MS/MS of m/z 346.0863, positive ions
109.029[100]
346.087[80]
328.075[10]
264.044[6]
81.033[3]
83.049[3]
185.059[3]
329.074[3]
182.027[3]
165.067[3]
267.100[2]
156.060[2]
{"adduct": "[M+H]+", "candidate_formulas": "C9H12F5N7S (-1.4 ppm), C16H15N3O4S (+2.0 ppm), C8H16F5N3O4S (+2.5 ppm), C10H15ClF3N5O3 (-7.3 ppm); 90 CHNOPSFCl formulas within 10 ppm", "formula": "C16H15N3O4S", "precursor_ion": "C16H16N3O4S+", "fragments": "328.075 C16H14N3O3S+; 264.044 C11H10N3O3S+; 109.029 C6H5O2+; 83.049 C5H7O+; 81.033 C5H5O+", "smiles": "Cc1ccoc1C(=O)Nc1cnn(-c2ccccc2S(C)(=O)=O)c1", "instrument": "Bruker timsTOF Pro 2", "collision_energy": "stepped 20/40/60 eV", "ccs": "180.7"}
